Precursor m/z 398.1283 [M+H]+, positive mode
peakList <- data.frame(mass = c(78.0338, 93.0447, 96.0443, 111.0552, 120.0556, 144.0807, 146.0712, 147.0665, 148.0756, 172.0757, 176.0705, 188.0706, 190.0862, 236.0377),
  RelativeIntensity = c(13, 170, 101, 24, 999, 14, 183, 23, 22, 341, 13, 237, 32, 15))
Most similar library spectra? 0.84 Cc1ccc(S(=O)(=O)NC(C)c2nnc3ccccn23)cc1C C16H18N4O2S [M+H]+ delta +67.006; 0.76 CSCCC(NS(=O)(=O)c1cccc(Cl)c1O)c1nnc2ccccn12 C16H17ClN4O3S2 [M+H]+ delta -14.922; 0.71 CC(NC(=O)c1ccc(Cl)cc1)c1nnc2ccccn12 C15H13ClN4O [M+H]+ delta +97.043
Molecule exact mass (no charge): 397.1209
Which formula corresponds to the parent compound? C19H19N5O3S
Determine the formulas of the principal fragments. 172.0757 C11H10NO+, 146.0712 C8H8N3+, 120.0556 C6H6N3+
Structure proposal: n12ccccc1nnc2C(C)NS(=O)(=O)c1cc2c3c(c1)CC(=O)N3CCC2
Instrument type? Orbitrap ID-X
Energy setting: NCE 60%
